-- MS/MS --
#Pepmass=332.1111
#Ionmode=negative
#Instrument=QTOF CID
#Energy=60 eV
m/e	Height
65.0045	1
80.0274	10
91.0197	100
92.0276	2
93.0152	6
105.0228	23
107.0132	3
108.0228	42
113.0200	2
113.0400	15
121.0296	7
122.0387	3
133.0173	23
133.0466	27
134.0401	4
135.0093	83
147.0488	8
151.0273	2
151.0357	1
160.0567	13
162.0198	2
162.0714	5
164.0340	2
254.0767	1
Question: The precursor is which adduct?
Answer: [M-H]-
Question: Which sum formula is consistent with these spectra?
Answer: C18H17F2NO3
Question: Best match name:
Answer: N-{[1-(2,4-difluorophenyl)cyclopropyl]methyl}-2-hydroxy-4-methoxybenzamide
Question: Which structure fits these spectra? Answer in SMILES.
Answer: COc1ccc(C(=O)NCC2(c3ccc(F)cc3F)CC2)c(O)c1
